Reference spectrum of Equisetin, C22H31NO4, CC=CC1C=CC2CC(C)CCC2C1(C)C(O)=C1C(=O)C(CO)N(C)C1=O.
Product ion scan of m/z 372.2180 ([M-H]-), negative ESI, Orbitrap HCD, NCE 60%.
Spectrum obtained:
**MAJOR (30-100%)** 110.0248 [C5H4NO2-],112.0405 [C5H6NO2-],124.0041 [C5H2NO3-],139.0276 [C6H5NO3-],192.0665 [C10H10NO3-],342.2052
**MODERATE (5-30%)** 68.9982 [C3HO2-],96.0092 [C4H2NO2-],122.9963 [C5HNO3-],124.0769 [C7H10NO-],137.0246 [C7H5O3-],152.0354 [C7H6NO3-],156.0304 [C6H6NO4-],164.0354 [C8H6NO3-],178.0509 [C9H8NO3-],191.0949 [C11H13NO2-],207.0897 [C11H13NO3-],220.0973 [C12H14NO3-],271.1693 [C18H23O2-],312.1590 [C19H22NO3-]
